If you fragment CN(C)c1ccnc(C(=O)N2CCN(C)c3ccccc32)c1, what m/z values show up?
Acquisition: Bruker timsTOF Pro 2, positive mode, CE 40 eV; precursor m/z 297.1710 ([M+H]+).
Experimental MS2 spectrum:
mass=79.0417;height=0.02 (C5H5N+)
mass=81.0572;height=0.02
mass=92.0496;height=0.03 (C6H6N+)
mass=93.0572;height=0.03 (C6H7N+)
mass=94.0655;height=0.05
mass=106.0529;height=0.05 (C6H6N2+)
mass=121.0764;height=1.00 (C7H9N2+)
mass=133.0766;height=0.07 (C8H9N2+)
mass=147.0920;height=0.08 (C9H11N2+)
mass=148.0999;height=0.30 (C9H12N2+)
mass=279.1610;height=0.02 (C17H19N4+)
